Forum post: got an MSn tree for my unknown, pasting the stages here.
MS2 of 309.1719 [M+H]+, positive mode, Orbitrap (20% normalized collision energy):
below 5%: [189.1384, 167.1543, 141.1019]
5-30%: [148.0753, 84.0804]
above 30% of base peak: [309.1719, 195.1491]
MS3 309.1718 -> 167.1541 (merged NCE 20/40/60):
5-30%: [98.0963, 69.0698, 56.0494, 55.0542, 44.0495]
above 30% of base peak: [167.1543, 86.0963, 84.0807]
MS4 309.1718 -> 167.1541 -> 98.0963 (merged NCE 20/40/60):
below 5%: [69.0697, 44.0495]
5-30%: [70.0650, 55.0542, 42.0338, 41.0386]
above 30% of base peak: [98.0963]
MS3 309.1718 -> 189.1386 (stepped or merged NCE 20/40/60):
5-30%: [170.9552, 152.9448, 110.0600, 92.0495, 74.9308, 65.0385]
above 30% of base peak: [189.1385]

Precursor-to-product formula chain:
C15H22FN4O2+ -(C5H3FN2O2)-> C10H19N2+ -(C4H7N)-> C6H12N+
{"formula": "C15H21FN4O2", "smiles": "O=C1NCCCCC1N1CCC(Oc2ncc(F)cn2)CC1", "name": "3-{4-[(5-fluoropyrimidin-2-yl)oxy]piperidin-1-yl}azepan-2-one"}
